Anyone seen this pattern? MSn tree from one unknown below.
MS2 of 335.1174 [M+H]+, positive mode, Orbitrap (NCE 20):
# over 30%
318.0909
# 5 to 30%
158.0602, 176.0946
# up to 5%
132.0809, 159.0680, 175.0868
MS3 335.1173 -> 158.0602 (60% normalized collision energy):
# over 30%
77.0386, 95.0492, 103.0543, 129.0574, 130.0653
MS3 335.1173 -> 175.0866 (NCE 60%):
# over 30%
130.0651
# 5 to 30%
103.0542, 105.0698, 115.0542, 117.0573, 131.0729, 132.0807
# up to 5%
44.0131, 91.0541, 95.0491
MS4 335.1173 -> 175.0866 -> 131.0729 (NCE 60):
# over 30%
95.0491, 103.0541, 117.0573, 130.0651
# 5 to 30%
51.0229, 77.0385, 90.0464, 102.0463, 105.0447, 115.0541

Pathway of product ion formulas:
C15H19N4O3S+ -(C5H11N3O2S)-> C10H8NO+
C15H19N4O3S+ -(C5H8N2O2S)-> C10H11N2O+ -(CH2NO)-> C9H9N+
formula: C15H18N4O3S
smiles: CCn1cc(S(=O)(=O)N2CCCc3c(C(N)=O)cccc32)cn1
